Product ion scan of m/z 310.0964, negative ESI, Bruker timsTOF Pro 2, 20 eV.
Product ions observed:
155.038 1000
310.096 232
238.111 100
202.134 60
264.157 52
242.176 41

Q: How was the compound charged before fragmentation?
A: [M-H]-
Q: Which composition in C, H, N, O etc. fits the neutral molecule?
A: C14H18ClN3O3
Q: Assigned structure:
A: CC(C)c1ncc(Cl)c(C(=O)N2CCCCC2C(=O)O)n1
